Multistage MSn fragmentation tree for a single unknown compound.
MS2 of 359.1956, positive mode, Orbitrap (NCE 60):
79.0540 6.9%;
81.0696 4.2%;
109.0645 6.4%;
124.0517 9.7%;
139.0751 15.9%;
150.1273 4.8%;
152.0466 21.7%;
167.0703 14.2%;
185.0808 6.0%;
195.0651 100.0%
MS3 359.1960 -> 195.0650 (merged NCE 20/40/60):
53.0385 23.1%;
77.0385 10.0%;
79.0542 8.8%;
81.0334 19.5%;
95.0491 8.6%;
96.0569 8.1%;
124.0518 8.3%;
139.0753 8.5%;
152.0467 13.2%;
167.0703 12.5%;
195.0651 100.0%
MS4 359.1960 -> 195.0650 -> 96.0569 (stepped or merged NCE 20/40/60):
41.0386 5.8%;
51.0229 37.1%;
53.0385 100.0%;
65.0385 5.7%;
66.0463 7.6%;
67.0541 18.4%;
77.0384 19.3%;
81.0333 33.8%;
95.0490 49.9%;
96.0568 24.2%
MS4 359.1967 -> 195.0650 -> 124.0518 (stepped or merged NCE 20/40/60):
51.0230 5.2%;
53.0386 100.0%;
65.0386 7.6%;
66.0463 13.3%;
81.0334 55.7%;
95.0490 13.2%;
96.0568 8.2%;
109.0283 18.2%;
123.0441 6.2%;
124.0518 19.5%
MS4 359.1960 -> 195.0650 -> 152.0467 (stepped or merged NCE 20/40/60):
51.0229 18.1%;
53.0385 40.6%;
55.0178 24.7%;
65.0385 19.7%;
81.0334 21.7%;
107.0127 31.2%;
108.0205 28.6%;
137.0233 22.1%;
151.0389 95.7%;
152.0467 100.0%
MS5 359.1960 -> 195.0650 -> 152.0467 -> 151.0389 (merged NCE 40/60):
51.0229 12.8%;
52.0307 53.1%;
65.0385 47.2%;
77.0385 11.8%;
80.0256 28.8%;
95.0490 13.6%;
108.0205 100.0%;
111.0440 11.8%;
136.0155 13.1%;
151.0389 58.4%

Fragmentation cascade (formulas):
C20H27N2O4+ -(C10H16N2)-> C10H11O4+ -(C3H3O2)-> C7H8O2+
C20H27N2O4+ -(C10H16N2)-> C10H11O4+ -(C2H3O)-> C8H8O3+ -(H)-> C8H7O3+
What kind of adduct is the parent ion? [M+H]+
Molecular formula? C20H26N2O4
Molecular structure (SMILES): c1ccc(C(CNC(=O)c2cc(OC)c(OC)c(OC)c2)N(C)C)cc1
